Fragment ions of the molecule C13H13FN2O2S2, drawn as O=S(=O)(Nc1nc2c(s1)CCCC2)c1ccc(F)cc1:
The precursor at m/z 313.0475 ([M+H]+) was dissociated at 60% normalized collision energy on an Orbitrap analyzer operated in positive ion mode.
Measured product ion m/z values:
strong (>30%): 126.0245 [C5H6N2S+] 154.0558 [C7H10N2S+]
medium (5-30%): 95.0728 112.0340 153.0480 [C7H9N2S+]
weak (<5%): 94.0650 99.0136 [C4H5NS+] 121.0759
